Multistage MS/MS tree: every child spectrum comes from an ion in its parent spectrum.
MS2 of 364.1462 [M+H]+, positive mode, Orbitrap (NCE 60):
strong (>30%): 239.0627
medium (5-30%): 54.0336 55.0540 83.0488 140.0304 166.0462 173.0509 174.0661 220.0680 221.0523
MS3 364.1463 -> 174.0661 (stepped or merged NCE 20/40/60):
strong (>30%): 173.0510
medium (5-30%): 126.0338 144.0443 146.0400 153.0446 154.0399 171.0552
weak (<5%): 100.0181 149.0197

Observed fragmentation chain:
C18H20F2N3O3+ -(C9H12F2O2)-> C9H8N3O+
Identify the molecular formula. C18H19F2N3O3
Enter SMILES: Cc1cn(-c2c(F)cccc2F)nc1C(=O)N1CCOCC12CCOC2
